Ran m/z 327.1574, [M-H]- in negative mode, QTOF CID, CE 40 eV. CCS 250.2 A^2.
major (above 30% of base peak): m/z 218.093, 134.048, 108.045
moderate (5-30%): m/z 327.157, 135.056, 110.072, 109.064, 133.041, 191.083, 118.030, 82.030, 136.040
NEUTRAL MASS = 328.1648
PRECURSOR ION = C16H19N6O2-
FRAGMENTS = 218.093 C11H12N3O2-; 135.056 C7H7N2O-; 108.045 C6H6NO-
FORMULA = C16H20N6O2
SMILES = CCc1nnc2n1CCN(CC(=O)Nc1oc(C)c(C)c1C#N)C2
NAME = N-(3-cyano-4,5-dimethylfuran-2-yl)-2-{3-ethyl-5H,6H,7H,8H-[1,2,4]triazolo[4,3-a]pyrazin-7-yl}acetamide
